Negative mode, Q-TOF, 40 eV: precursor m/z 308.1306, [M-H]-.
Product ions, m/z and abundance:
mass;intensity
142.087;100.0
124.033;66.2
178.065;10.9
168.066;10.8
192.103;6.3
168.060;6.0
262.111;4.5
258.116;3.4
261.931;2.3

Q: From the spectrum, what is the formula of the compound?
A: C16H20FNO4
Q: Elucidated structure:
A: COc1ccc(CC(=O)NC2CCC(C(=O)O)CC2)cc1F
Q: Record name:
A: 4-[2-(3-fluoro-4-methoxyphenyl)acetamido]cyclohexane-1-carboxylic acid
